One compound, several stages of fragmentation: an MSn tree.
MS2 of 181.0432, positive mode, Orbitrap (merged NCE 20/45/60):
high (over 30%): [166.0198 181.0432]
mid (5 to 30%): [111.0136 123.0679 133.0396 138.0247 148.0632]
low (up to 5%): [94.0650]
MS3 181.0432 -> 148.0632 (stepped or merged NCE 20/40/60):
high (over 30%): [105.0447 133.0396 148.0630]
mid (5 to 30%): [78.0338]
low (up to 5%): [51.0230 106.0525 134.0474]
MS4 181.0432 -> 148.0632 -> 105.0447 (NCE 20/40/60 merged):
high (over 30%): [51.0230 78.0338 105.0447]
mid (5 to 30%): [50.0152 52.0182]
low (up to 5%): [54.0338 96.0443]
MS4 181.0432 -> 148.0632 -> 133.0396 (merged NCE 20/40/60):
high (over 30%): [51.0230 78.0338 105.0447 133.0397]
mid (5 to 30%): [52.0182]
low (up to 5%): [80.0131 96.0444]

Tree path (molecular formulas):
C8H9N2OS+ -(HS)-> C8H8N2O+ -(C2H3O)-> C6H5N2+
C8H9N2OS+ -(HS)-> C8H8N2O+ -(CH3)-> C7H5N2O+
Adduct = [M+H]+
Formula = C8H8N2OS
Smiles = COc1ccc2[nH]c(=S)[nH]c2c1
